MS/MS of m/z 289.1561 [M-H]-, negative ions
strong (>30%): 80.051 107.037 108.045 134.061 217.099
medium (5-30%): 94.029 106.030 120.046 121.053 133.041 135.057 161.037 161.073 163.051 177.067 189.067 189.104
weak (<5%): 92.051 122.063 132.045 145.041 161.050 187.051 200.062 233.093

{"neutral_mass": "290.1630", "formula": "C16H22N2O3", "fragments": "217.099 C12H13N2O2-, 134.061 C8H8NO-, 108.045 C6H6NO-, 107.037 C6H5NO-, 80.051 C5H6N-", "smiles": "Cc1cc(C(=O)N2CCCC(OCC3CC3)C2)cc(O)n1", "name": "4-[3-(cyclopropylmethoxy)piperidine-1-carbonyl]-6-methylpyridin-2-ol", "instrument": "Bruker timsTOF Pro 2", "collision_energy": "60 eV", "ccs": "172.0"}
